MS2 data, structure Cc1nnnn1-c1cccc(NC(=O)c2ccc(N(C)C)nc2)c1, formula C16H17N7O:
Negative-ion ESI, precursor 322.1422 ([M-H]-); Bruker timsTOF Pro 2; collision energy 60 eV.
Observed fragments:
high (>30%) at m/z 145.064	158.036	172.052	262.074.
mid (5-30%) at m/z 104.038	115.030	121.077	129.045	144.056	157.040	233.048	234.054	235.063.
low (<5%) at m/z 76.020	90.035	91.031	105.047	156.057	278.107.
